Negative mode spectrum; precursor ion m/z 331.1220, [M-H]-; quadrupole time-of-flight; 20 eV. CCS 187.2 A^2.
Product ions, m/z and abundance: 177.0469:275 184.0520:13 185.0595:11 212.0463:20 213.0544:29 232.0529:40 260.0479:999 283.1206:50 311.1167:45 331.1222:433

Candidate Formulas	C17H21N2O3P (+0.9 ppm), C16H17FN4O3 (+2.4 ppm), C12H16N10S (+3.8 ppm), C19H16N4O2 (+5.9 ppm); 67 CHNOPSFCl formulas within 10 ppm
Formula	C16H17FN4O3
Smiles	O=C(CNC(=O)N1CCCC1)Nc1nc(-c2ccccc2F)co1
